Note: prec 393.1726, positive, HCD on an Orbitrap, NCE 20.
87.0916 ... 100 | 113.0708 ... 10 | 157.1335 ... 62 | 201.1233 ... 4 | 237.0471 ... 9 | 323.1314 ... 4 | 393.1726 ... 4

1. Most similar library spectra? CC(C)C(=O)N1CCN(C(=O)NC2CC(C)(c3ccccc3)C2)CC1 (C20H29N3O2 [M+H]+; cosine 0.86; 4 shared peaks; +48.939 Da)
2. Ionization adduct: [M+H]+
3. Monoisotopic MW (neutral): 392.1660
4. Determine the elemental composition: C19H22F2N4O3
5. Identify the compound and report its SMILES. CC(C)C(=O)N1CCN(C(=O)NCc2cc(-c3ccc(F)cc3F)on2)CC1
